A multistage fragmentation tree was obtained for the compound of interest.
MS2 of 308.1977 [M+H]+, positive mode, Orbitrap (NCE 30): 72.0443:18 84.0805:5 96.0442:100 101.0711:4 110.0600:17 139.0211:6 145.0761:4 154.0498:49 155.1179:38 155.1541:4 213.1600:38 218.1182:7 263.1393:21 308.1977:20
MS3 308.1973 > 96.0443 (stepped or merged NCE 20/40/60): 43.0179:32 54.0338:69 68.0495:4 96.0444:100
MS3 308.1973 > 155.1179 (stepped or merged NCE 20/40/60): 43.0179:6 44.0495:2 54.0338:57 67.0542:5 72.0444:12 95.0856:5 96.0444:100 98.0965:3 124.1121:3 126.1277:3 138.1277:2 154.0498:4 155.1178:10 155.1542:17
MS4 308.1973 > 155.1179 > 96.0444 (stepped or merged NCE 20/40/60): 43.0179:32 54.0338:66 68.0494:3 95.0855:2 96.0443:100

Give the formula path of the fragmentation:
C16H26N3O3+ -(C11H20N2O2)-> C5H6NO+
C16H26N3O3+ -(C8H11NO2)-> C8H15N2O+ -(C3H9N)-> C5H6NO+
FORMULA: C16H25N3O3
SMILES: Cc1cnc(COCC(=O)N2CCC3(CCCN3C)CC2)o1
